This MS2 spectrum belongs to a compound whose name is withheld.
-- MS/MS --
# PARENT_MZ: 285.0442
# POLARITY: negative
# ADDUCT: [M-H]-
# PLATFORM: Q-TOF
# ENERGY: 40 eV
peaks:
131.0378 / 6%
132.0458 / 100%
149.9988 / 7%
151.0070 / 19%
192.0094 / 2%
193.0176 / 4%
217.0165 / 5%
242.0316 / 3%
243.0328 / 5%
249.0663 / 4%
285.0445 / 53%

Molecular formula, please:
C15H11ClN2O2
Proposed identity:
6-chloro-2-[(3-hydroxyphenyl)methyl]-3,4-dihydroquinazolin-4-one
Inferred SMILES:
O=c1[nH]c(Cc2cccc(O)c2)nc2ccc(Cl)cc12
